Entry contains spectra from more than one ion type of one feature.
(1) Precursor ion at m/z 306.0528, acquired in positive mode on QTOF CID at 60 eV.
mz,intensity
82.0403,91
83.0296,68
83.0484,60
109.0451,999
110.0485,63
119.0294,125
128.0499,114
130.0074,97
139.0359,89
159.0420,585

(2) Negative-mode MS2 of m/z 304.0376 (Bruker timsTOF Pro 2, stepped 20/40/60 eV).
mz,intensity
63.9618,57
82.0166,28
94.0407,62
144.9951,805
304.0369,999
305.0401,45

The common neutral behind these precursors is 305.0455 from 306.0528 as [M+H]+; 305.0449 from 304.0376 as [M-H]-.
Neutral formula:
C11H10F3N3O2S
Note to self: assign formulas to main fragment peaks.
from the [M-H]- precursor, 63.9618 O2S-
Proposed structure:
C(c1ccccc1C(F)(F)F)S(=O)(=O)Nc1cn[nH]c1
